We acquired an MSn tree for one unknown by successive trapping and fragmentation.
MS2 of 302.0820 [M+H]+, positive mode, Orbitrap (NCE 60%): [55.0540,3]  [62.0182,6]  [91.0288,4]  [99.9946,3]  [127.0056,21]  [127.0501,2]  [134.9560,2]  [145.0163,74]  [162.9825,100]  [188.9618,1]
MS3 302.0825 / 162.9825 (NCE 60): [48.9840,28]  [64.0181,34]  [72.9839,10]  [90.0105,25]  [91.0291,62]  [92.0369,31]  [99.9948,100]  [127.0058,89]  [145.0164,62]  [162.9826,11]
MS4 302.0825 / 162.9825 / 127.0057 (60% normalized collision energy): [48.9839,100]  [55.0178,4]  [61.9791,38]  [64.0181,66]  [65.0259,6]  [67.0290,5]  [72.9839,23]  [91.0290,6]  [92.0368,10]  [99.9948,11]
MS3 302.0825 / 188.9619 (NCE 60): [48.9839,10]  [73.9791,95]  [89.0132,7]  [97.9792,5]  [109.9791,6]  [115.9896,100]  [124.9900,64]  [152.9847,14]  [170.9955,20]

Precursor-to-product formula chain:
C13H18Cl2N3O+, minus C8H13NO gives C5H5Cl2N2+, minus ClH gives C5H4ClN2+
C13H18Cl2N3O+, minus C7H15N gives C6H3Cl2N2O+
Assigned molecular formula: C13H17Cl2N3O
Report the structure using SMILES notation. O=C(Nc1cc(Cl)nc(Cl)c1)NC1CCCCCC1
